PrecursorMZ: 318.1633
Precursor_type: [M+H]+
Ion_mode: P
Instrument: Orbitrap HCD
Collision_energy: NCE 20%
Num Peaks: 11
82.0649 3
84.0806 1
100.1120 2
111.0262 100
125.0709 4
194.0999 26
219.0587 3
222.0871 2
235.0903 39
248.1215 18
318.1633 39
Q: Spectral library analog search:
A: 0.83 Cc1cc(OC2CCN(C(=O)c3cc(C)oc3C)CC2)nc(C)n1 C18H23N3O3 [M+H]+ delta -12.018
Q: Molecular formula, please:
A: C17H23N3OS
Q: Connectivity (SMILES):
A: CCc1cnc(OC2CCN(Cc3sccc3C)CC2)nc1
